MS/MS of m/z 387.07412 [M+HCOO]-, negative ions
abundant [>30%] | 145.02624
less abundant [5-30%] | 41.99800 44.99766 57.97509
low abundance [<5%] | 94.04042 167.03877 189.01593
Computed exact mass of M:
342.0762
Predicted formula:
C14H13F3N4OS
Ion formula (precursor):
C15H14F3N4O3S-
What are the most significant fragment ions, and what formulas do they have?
41.99800 CNO-
Any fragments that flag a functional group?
41.99800 = cyanate
Rings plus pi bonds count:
9
Identify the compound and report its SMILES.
c1cccc(C(F)(F)F)c1C(=O)NC1CN(c2nnc(C)s2)C1
Which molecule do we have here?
N-[1-(5-Methyl-1,3,4-thiadiazol-2-yl)azetidin-3-yl]-2-(trifluoromethyl)benzamide
MS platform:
Orbitrap ID-X
CE:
NCE 60%
